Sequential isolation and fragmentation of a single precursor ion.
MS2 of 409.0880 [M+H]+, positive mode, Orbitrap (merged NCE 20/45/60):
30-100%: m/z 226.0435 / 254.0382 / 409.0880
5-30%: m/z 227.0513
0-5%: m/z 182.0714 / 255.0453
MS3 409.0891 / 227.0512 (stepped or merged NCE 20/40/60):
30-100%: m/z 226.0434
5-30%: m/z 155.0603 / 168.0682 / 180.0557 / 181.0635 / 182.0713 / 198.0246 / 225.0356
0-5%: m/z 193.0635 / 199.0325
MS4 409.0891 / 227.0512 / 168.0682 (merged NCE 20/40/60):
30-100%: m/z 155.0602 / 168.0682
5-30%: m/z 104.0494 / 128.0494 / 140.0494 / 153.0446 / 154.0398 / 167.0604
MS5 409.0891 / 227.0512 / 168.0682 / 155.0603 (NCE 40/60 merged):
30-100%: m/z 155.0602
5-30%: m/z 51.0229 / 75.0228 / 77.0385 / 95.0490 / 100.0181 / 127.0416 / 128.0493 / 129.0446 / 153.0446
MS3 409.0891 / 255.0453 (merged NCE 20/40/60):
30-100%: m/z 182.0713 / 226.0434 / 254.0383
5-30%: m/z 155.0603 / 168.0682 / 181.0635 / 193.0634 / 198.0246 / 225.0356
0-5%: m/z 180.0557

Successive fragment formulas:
C21H18ClN4OS+, minus C9H9ClNO gives C12H9N3S+, minus CHNS gives C11H8N2+, minus CH gives C10H7N2+
Formula	C21H17ClN4OS
Smiles	Nc1c(C(=O)NCCc2ccc(Cl)cc2)sc2nc(-c3ccncc3)ccc12
